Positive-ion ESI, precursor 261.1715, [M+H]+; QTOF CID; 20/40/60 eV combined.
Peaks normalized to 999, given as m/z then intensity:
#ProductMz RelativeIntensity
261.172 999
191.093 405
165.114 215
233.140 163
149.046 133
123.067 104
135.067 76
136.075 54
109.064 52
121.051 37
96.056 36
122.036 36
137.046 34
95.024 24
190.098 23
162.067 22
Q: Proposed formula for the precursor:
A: C14H21N4O+
Q: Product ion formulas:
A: 233.140 C12H17N4O+; 191.093 C9H11N4O+; 165.114 C8H13N4+
Q: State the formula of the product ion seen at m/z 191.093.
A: C9H11N4O+
Q: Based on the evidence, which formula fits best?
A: C14H20N4O
Q: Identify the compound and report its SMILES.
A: O=C(CC1CCC1)Nc1cncnc1N1CCCC1
